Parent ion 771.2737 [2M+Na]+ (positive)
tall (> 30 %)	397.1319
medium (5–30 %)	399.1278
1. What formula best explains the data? C18H22N4O3S
2. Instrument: Bruker timsTOF Pro 2
3. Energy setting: 20 eV
4. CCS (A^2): 262.7
